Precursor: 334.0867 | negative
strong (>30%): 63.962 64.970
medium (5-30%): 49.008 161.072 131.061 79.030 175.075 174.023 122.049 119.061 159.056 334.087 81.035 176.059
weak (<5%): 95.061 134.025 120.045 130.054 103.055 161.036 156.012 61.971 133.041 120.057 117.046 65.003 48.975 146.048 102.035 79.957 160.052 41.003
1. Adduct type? [M-H]-
2. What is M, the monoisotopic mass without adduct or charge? 335.0940
3. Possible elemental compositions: C15H17N3O4S (0.0 ppm), C9H18N7O3PS (+3.1 ppm), C12H15F2N3O6 (+3.2 ppm), C7H17Cl2F2N9 (-3.7 ppm), C10H17F4N3O3S (+3.9 ppm); 42 CHNOPSFCl formulas within 5 ppm
4. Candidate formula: C15H17N3O4S
5. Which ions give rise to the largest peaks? 161.072 C9H9N2O-; 131.061 C8H7N2-; 64.970 HO2S-; 63.962 O2S-; 49.008 C4H-
6. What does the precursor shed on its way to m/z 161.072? C6H7NO3S
7. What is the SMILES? Cc1ccc(CNS(=O)(=O)c2ccc(-c3n[nH]c(C)c3C)o2)o1
8. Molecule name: 5-(3,4-DIMETHYL-1H-PYRAZOL-5-YL)-N-[(5-METHYLFURAN-2-YL)METHYL]FURAN-2-SULFONAMIDE
9. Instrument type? Orbitrap ID-X, MSn scans merged into one pseudo-MS2
10. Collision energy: NCE 20/30/40/60 merged
